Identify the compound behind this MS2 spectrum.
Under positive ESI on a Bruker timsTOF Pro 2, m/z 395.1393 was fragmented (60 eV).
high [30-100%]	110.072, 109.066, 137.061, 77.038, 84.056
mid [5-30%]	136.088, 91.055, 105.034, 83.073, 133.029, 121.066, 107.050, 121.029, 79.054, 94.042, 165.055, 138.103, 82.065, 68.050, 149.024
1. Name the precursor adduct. [M+H]+
2. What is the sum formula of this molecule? C17H22N4O5S
3. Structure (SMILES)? COc1ccc(S(=O)(=O)N2CCCC(c3nncn3C)C2)cc1CC(=O)O
